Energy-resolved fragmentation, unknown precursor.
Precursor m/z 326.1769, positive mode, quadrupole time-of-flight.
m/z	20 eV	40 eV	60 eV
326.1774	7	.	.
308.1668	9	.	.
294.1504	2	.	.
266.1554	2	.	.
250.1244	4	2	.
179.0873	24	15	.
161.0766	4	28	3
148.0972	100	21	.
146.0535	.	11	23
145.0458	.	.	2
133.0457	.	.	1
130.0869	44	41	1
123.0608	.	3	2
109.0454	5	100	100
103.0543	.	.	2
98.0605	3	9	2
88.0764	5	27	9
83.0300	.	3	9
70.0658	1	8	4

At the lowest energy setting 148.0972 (C6H14NO3+) is the base peak; at the highest, 109.0454 (C7H6F+) is.
How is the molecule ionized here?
[M+H]+
What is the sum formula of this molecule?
C17H24FNO4
Please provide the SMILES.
COC(=O)C(C(C)O)N(C)C(=O)CC(C)Cc1cccc(F)c1
